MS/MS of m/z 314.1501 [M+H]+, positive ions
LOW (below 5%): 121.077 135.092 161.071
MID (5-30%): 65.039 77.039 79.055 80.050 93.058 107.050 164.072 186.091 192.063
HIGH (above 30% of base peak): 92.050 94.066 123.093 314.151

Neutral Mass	313.1426
Candidate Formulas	C17H19N3O3 (+0.6 ppm), C14H23ClF3NO (+2.5 ppm), C13H23F3NO2P (+3.1 ppm), C14H29Cl2NS (+9.7 ppm); 36 CHNOPSFCl formulas within 10 ppm
Formula	C17H19N3O3
Smiles	CN(Cc1cccnc1)C(=O)CNC(=O)COc1ccccc1
Name	N-({methyl[(pyridin-3-yl)methyl]carbamoyl}methyl)-2-phenoxyacetamide
Instrument	Bruker timsTOF Pro 2
Collision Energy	20/40/60 eV combined
Ccs	163.3
